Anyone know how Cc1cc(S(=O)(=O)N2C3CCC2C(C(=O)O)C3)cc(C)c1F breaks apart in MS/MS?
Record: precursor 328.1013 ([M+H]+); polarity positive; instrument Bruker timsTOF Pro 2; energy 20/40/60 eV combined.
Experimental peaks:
77.039; 17 | 97.045; 4 | 103.055; 25 | 123.062; 100 [C8H8F+] | 151.068; 13 | 171.029; 7 [C8H8FOS+] | 187.024; 63 [C8H8FO2S+] | 246.130; 12 | 254.066; 6 [C12H13FNO2S+] | 282.097; 9 [C14H17FNO2S+] | 310.092; 92 [C15H17FNO3S+] | 328.103; 10 [C15H19FNO4S+]
